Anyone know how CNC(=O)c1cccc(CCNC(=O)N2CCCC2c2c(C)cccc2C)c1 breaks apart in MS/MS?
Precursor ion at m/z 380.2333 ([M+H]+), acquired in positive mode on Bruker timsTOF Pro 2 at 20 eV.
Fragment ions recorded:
above 30% of base peak at m/z 179.1185; 380.2339.
5-30% at m/z 70.0656; 148.0761; 159.1171; 162.0921; 176.1437; 205.0976; 274.1552.
below 5% at m/z 133.0652; 202.1223; 349.1912.
Collision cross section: 184.1
